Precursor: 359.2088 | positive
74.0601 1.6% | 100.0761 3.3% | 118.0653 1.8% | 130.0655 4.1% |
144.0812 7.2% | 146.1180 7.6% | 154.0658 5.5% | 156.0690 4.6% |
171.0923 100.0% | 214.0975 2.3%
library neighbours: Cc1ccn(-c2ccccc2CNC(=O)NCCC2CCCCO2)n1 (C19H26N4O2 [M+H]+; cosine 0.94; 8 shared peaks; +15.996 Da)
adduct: [M+H]+
neutral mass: 358.2005
formula: C19H26N4O3
fragments: 171.0923 C11H11N2+, 156.0690 C10H8N2+, 154.0658 C11H8N+, 146.1180 C7H16NO2+, 100.0761 C5H10NO+
groups: urea; benzene ring; morpholine; pyrazole
smiles: c1cccc(-n2ccc(C)n2)c1CNC(=O)N1CCOC(COCC)C1
instrument: Bruker timsTOF Pro 2
collision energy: 40 eV
ccs: 187.4
